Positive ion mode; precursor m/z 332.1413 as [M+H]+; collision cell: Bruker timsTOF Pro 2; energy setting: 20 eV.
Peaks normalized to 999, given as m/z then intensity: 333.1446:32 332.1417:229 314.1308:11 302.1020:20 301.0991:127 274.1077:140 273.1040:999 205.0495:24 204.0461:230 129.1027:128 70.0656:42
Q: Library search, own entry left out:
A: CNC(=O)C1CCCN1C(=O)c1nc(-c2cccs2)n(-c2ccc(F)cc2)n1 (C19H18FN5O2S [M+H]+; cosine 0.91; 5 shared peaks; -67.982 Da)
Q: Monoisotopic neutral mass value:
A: 331.1332
Q: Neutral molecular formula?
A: C17H18FN3O3
Q: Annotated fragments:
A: 273.1040 C15H14FN2O2+, 204.0461 C11H7FNO2+, 129.1027 C6H13N2O+
Q: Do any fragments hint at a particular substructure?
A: 70.0656 = pyrrolinium (proline/pyrrolidine immonium)
Q: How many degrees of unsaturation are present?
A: 10
Q: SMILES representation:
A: CNC(=O)C1CCCN1C(=O)Cc1coc(-c2ccc(F)cc2)n1
